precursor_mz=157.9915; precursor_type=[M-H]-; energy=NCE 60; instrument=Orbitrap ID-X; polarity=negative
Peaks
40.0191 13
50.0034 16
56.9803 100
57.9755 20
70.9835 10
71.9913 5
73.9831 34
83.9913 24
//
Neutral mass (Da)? 158.9990
Possible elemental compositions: C3H7F2NS2 (-0.1 ppm), C5H5NO3S (-1.5 ppm)
What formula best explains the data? C5H5NO3S
Determine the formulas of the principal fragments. 83.9913 C3H2NS-
What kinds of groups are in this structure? carboxylic acid; alcohol; thiazole
Known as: 2-(hydroxymethyl)thiazole-4-carboxylic acid
Which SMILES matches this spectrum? C(O)c1nc(C(=O)O)cs1
